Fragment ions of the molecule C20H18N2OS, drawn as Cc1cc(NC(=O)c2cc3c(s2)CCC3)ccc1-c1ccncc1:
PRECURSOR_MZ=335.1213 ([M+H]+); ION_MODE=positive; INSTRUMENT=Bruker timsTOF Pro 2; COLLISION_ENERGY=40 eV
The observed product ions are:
123.027:2[C7H7S+] 151.022:59[C8H7OS+] 157.089:5 158.097:5 184.100:16[C12H12N2+] 185.108:30[C12H13N2+] 186.092:59 211.088:52[C13H11N2O+] 335.122:100[C20H19N2OS+]
